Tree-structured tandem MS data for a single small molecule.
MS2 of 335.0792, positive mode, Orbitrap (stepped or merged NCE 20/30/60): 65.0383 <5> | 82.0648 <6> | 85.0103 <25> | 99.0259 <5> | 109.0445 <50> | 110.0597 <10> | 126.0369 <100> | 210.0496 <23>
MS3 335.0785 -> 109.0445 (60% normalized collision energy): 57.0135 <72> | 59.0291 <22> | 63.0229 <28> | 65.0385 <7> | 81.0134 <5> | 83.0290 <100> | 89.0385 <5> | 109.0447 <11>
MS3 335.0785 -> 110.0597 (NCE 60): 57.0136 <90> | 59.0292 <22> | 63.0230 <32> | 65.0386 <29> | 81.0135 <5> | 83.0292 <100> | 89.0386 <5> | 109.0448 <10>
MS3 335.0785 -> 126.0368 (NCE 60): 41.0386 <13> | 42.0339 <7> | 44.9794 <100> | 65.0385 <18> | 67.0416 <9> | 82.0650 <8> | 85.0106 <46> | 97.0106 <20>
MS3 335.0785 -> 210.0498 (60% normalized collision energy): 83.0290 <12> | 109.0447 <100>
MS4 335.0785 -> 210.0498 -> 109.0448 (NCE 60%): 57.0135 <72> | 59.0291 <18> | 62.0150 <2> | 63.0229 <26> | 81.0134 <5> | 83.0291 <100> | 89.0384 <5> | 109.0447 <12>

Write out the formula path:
C15H16FN4S2+ -(C8H10N4S2)-> C7H6F+
C15H16FN4S2+ -(C9H8FN3S)-> C6H8NS+
C15H16FN4S2+ -(C6H7NS)-> C9H9FN3S+ -(C2H3N3S)-> C7H6F+
Q: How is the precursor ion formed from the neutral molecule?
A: [M+H]+
Q: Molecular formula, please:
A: C15H15FN4S2
Q: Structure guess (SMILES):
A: S(Cc1ccccc1F)c1nncn1NCc1sccc1C
